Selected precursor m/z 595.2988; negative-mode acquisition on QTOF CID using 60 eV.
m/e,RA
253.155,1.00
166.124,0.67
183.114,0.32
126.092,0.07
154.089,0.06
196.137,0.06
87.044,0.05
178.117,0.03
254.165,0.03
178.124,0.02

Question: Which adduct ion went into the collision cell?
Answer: [2M-H]-
Question: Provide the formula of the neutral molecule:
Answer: C14H22N2O5
Question: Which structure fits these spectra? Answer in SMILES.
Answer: C12(C(=O)NC)CCOCC1CN(C(=O)C(C)(C)C(=O)O)C2
